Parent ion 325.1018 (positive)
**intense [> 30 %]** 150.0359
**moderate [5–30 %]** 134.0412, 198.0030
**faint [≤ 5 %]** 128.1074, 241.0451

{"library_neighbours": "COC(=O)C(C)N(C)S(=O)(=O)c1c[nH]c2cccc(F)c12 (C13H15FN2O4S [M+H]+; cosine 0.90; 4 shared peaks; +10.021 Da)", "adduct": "[M+H]+", "formula": "C15H17FN2O3S", "fragments": "241.0451 C10H10FN2O2S+, 198.0030 C8H5FNO2S+, 134.0412 C8H5FN+", "smiles": "O=S(=O)(c1c[nH]c2cccc(F)c12)N1CCOCC12CCC2", "instrument": "Bruker timsTOF Pro 2", "collision_energy": "40 eV", "ccs": "164.2"}
